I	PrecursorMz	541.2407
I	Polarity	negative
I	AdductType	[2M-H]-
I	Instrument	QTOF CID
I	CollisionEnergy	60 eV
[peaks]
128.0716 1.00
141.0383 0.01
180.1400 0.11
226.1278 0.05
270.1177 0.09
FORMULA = C13H21NO3S
RDBE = 4
SMILES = O=C(O)C1CCCCN1C(=O)CC1CCSCC1
